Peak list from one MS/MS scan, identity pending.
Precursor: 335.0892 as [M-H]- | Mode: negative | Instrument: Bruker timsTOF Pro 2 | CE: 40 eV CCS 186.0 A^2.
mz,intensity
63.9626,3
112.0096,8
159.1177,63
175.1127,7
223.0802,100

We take [M-H]-, so the intact neutral weighs 335.0892 + 1.0073 = 336.0965 Da.
95 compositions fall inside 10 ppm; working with C16H20N2O2S2 (-0.4 ppm; RDBE 8).
Interpreting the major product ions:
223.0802 C12H15O2S-, loss of C4H4N2S
159.1177 C12H15-, loss of C4H4N2O2S2
112.0096 C4H4N2S-, loss of C12H15O2S
63.9626 O2S-, loss of C16H19N2S
What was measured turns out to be Cc1nnsc1CS(=O)(=O)c1ccc(C2CCCCC2)cc1, i.e. C16H20N2O2S2.
